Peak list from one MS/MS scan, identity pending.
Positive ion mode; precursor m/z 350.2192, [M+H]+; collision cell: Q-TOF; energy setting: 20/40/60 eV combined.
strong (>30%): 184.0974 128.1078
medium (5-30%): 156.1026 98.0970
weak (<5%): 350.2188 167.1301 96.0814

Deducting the [M+H]+ adduct from the precursor gives 350.2192 - 1.0073 = 349.2119 Da.
Only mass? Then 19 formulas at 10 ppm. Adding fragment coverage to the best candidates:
C17H27N5O3 +1.5 ppm, 100%
C14H28FN5O4 -1.7 ppm, 100%
C15H32N3O4P -3.2 ppm, 100%
C11H28N9O2P +4.5 ppm, 100%
Rather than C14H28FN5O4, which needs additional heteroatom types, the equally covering C17H27N5O3 is selected (+1.5 ppm, RDBE 7).
Which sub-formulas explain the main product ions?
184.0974 C9H14NO3+, loss of C8H14N4
156.1026 C8H14NO2+, loss of C9H14N4O
128.1078 C7H14NO+, loss of C10H14N4O2
98.0970 C6H12N+, loss of C11H16N4O3
96.0814 C6H10N+, loss of C11H18N4O3
Which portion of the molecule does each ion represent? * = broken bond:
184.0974 *C(=O)CN1CCCCC(OC)C1=O
156.1026 *CN1CCCCC(OC)C1=O
Identified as COC1CCCCN(CC(=O)N2CCN(c3cnn(C)c3)CC2)C1=O (molecular formula C17H27N5O3).
